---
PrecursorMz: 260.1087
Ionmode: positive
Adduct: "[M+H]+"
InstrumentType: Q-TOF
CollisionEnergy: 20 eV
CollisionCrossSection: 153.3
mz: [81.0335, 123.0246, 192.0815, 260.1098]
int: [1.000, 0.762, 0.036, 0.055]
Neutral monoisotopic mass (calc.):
259.1009
Determine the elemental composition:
C15H14FNO2
Please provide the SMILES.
O=C(c1ccc(F)cc1)N(Cc1ccco1)C1CC1
